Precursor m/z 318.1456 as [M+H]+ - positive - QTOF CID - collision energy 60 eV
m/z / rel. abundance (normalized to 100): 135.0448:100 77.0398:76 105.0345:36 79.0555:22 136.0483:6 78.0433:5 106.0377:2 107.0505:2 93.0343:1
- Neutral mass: 317.1376
- Which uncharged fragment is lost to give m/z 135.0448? C8H13N3O2
- Any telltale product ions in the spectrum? 77.0398 = phenyl
- Empirical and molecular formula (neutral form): C16H19N3O4
- Suggested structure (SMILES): Cc1nnc(C2CN(Cc3cccc4c3OCO4)CC(C)O2)o1
